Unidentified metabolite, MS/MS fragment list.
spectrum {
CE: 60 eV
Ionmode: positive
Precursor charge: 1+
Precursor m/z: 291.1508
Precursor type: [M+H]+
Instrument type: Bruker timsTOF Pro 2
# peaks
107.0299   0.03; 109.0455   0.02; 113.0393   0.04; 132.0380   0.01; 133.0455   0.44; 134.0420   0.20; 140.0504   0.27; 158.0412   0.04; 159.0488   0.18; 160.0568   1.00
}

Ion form [M+H]+; neutral M computed as 291.1508 - 1.0073 = 290.1435.
Candidates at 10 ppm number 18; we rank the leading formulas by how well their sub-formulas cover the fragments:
C16H19FN2O2 +1.6 ppm, 91%
C7H21F2N6O2P +1.2 ppm, 80%
C9H16F2N8O +6.9 ppm, 78%
C11H22N4O3S +7.8 ppm, 55%
C19H18N2O +5.6 ppm, 14%
Chosen: C16H19FN2O2. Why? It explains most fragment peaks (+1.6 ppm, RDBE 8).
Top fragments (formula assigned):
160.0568 C10H7FN+, loss of C6H13NO2
159.0488 C10H6FN+, loss of C6H14NO2
158.0412 C10H5FN+, loss of C6H15NO2
Substructure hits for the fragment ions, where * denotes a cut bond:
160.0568 *Cc1cc(F)cc2cccnc12
159.0488 *Cc1cc(F)cc2cccnc12
158.0412 *Cc1cc(F)cc2cccnc12
Correct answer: COC1CC(CO)N(Cc2cc(F)cc3cccnc23)C1 with formula C16H19FN2O2
